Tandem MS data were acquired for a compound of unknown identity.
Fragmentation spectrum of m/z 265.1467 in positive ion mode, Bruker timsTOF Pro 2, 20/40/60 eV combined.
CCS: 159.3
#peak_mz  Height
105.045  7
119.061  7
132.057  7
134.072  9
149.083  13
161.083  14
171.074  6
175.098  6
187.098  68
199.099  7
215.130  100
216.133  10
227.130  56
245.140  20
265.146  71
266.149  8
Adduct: [M+H]+
Neutral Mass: 264.1386
Precursor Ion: C13H18FN4O+
Fragments: 245.140 C13H17N4O+; 227.130 C13H15N4+; 187.098 C10H11N4+; 149.083 C7H9N4+; 134.072 C7H8N3+
Neutral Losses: FH (hydrogen fluoride) to 245.140
Formula: C13H17FN4O
Rdbe: 7
Groups: alcohol, aniline nitrogen, nitrile, piperidine
Smiles: Cc1nnc(N2CCCC(F)(CO)C2)c(C#N)c1C
